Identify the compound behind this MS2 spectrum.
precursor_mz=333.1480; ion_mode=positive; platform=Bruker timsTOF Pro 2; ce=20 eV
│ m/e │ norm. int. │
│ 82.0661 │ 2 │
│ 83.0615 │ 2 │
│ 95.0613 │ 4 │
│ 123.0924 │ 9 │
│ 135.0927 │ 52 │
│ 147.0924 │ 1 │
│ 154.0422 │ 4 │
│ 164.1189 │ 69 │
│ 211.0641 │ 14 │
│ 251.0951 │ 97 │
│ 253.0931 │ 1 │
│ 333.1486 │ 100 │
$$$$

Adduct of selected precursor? [M+H]+. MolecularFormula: C17H21ClN4O. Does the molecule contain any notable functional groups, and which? amide, tertiary amine, benzene ring, pyrrolidine, pyrazole, aryl chloride. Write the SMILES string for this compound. Cc1ccc(Cl)cc1NC(=O)CN1CCCC1c1ccnn1C.
